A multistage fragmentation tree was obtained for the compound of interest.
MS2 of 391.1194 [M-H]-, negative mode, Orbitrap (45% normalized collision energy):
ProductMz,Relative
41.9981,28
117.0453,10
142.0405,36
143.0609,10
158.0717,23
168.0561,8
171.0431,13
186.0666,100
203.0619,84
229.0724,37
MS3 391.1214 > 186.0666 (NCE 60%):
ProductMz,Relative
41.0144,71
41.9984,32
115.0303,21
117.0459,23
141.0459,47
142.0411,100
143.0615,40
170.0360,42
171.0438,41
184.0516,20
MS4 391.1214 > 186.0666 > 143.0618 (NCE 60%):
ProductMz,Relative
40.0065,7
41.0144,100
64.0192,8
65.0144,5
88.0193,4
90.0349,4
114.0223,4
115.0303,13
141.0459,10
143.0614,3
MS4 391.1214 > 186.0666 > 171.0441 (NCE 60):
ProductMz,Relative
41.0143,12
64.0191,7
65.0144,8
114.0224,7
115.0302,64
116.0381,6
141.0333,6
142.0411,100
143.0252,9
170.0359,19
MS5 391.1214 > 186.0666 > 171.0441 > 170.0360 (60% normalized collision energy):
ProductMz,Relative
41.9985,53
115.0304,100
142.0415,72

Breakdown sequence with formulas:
C21H16FN4O3- -(C11H8FNO2)-> C10H8N3O- -(CHNO)-> C9H7N2-
C21H16FN4O3- -(C11H8FNO2)-> C10H8N3O- -(CH3)-> C9H5N3O- -(H)-> C9H4N3O-
Composition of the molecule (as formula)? C21H17FN4O3. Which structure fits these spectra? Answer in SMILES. c1cc(F)ccc1C1CC1c1nc(-c2cccc(C3(C)NC(=O)NC3=O)c2)no1.
